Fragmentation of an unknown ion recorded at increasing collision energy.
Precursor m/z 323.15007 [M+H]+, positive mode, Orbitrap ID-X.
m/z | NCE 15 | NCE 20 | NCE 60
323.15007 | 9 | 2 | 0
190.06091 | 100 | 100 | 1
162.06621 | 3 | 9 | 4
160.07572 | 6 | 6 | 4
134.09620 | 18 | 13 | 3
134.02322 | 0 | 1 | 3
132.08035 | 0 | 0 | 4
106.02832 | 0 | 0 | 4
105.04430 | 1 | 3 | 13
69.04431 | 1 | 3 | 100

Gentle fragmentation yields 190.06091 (C9H8N3O2+) as the main ion, while stronger fragmentation makes 69.04431 (C3H5N2+) the main ion.
Q: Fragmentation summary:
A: 190.06091 C9H8N3O2+; 134.09620 C9H12N+; 105.04430 C6H5N2+; 69.04431 C3H5N2+
Q: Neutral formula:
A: C18H18N4O2
Q: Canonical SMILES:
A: Cc1nc(Cn2cccc2C(=O)N2c3ccccc3CC2C)no1
Q: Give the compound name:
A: 2-METHYL-1-{1-[(5-METHYL-1,2,4-OXADIAZOL-3-YL)METHYL]-1H-PYRROLE-2-CARBONYL}-2,3-DIHYDRO-1H-INDOLE
